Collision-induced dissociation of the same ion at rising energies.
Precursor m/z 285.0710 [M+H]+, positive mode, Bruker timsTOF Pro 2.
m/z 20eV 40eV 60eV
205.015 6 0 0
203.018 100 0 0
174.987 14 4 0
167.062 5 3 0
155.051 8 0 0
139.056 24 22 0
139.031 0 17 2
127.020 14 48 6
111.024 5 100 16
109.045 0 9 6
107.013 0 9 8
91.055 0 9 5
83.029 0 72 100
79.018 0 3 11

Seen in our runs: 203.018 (C8H8FO3S+) tops the low-energy scan, 83.029 (C5H4F+) tops the high-energy scan.
1. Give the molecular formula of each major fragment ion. 203.018 C8H8FO3S+, 174.987 C6H4FO3S+, 139.056 C8H8FO+, 111.024 C6H4FO+, 83.029 C5H4F+
2. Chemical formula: C12H13FN2O3S
3. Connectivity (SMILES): CCOc1cc(S(=O)(=O)n2ccc(C)n2)ccc1F
